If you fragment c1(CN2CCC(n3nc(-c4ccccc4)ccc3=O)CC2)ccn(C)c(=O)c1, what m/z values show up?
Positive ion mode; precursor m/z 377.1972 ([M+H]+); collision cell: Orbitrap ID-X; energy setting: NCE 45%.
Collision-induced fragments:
strong (>30%): 205.133 [C12H17N2O+]
medium (5-30%): 94.065 [C6H8N+] 122.060 [C7H8NO+] 134.096 151.086 [C8H11N2O+] 162.091 [C10H12NO+] 163.086 [C9H11N2O+] 173.071 [C10H9N2O+] 177.138 [C11H17N2+] 239.118 [C15H15N2O+]
weak (<5%): 96.080 [C6H10N+] 108.080 136.075 [C8H10NO+] 136.112 188.107 [C12H14NO+] 377.197 [C22H25N4O2+]
